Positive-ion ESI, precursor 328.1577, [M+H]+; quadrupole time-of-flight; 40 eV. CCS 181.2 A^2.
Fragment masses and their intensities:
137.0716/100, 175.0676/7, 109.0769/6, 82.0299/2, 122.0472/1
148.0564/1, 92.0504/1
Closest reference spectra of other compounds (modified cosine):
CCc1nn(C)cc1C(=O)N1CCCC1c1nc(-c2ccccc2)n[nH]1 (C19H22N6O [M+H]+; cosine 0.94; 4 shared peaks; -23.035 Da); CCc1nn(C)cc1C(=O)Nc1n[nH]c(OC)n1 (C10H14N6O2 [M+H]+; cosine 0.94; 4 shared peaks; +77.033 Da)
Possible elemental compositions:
C17H18FN5O (+2.7 ppm), C13H23F2NO6 (+3.3 ppm), C11H20F3N5O3 (-4.3 ppm), C16H22FNO5 (+6.8 ppm), C14H24F3NO2S (+7.5 ppm); 35 CHNOPSFCl formulas within 10 ppm
MolecularFormula:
C17H18FN5O
Propose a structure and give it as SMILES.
CCc1nn(C)cc1C(=O)NCc1ccn(-c2ccc(F)cc2)n1
